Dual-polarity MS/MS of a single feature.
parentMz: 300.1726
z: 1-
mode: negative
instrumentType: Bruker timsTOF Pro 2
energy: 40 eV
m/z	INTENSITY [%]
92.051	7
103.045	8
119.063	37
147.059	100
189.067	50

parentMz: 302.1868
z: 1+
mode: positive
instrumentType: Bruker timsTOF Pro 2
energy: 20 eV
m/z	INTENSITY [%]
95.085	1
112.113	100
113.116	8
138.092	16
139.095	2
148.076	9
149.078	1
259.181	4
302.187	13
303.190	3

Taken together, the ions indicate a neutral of 301.1799 from 300.1726 as [M-H]-, 301.1795 from 302.1868 as [M+H]+.
- Which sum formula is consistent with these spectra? C17H23N3O2
- Interpreted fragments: from the [M-H]- precursor, 147.059 C8H7N2O-; 119.063 C7H7N2-; 103.045 C7H5N-; 92.051 C6H6N-
- Compound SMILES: C=CC1CCN(C(=O)NCc2cccc(NC(C)=O)c2)CC1
